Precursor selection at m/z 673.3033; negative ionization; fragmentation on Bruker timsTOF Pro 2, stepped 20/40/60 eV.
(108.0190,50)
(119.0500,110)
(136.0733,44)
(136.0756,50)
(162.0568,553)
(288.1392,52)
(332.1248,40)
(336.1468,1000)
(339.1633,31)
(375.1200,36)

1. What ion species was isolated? [2M-H]-
2. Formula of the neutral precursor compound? C18H19N5O2
3. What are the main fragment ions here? 336.1468 C18H18N5O2-; 162.0568 C9H8NO2-; 136.0756 C8H10NO-; 119.0500 C8H7O-; 108.0190 C4H2N3O-
4. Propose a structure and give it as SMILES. CC(NC(=O)Nc1cnn(Cc2ccccn2)c1)c1cccc(O)c1
